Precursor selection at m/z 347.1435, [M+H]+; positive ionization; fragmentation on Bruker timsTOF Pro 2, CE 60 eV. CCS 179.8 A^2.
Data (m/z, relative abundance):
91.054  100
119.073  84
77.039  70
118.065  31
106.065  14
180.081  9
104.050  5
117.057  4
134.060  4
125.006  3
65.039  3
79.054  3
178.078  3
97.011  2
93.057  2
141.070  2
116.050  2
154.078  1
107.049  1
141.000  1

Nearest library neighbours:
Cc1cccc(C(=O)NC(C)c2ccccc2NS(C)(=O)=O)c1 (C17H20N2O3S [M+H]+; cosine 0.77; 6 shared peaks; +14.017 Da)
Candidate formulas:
C14H25ClF2O5 (+1.1 ppm), C18H22N2O3S (+3.2 ppm), C17H21F3O4 (-8.6 ppm), C10H21ClF2N6O3 (+8.8 ppm), C12H27ClN2O5S (+9.5 ppm); 77 CHNOPSFCl formulas within 10 ppm
Formula:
C18H22N2O3S
Peak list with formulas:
119.073 C8H9N+; 91.054 C7H7+; 77.039 C6H5+
Substructures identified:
tertiary amine; aniline nitrogen; sulfonamide; benzene ring; morpholine
Canonical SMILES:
Cc1ccc(CN2CCOCC2)cc1NS(=O)(=O)c1ccccc1
So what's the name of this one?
N-{2-methyl-5-[(morpholin-4-yl)methyl]phenyl}benzenesulfonamide
